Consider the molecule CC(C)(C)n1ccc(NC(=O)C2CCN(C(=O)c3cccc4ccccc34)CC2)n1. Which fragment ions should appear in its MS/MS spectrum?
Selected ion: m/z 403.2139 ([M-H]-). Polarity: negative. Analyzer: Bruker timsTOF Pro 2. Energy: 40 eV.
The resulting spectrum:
m/z|I
347.152|100
403.214|35
82.041|28
176.082|17
170.061|16
127.055|14
264.103|12
108.020|9
CCS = 219.7
